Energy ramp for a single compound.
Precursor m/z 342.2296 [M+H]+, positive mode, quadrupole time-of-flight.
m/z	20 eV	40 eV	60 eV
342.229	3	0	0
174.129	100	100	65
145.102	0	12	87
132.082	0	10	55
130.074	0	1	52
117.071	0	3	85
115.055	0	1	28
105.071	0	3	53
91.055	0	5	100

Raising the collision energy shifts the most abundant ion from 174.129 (C12H16N+) to 91.055 (C7H7+).
formula: C19H27N5O
smiles: CC1(c2ccccc2)CCN(Cc2nnnn2CC2CCOCC2)C1
